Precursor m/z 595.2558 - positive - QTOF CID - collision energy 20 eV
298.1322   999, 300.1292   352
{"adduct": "[2M+H]+", "formula": "C14H20ClN3O2"}
